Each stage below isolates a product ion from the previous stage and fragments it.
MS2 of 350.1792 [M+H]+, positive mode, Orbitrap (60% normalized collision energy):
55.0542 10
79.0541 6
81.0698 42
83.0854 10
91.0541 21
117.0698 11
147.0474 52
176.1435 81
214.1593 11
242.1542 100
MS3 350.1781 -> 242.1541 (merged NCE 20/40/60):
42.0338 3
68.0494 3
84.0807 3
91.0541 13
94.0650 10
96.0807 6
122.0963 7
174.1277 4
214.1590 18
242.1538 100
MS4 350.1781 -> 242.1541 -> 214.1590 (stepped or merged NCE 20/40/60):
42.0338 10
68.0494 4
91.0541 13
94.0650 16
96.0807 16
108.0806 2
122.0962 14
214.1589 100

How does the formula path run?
C19H28NO3S+ -(C3H8O2S)-> C16H20NO+ -(CO)-> C15H20N+
Formula	C19H27NO3S
Name	3-[2-(4-benzylpiperidin-1-yl)-2-oxoethyl]-1lambda6-thiane-1,1-dione
Smiles	O=C(CC1CCCS(=O)(=O)C1)N1CCC(Cc2ccccc2)CC1
